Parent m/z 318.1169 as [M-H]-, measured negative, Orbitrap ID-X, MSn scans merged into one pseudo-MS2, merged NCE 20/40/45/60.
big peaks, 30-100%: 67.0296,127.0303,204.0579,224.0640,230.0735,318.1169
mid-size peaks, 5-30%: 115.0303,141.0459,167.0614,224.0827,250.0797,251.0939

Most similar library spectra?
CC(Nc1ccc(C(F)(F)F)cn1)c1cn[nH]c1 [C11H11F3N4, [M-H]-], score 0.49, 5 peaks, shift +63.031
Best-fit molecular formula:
C15H15F2N5O
Which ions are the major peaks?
230.0735 C12H9FN3O-; 224.0640 C10H8F2N3O-; 204.0579 C10H7FN3O-; 127.0303 C8H3N2-; 67.0296 C3H3N2-
Annotation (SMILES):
CN(CCn1cccn1)C(=O)c1cccc2[nH]c(C(F)F)nc12
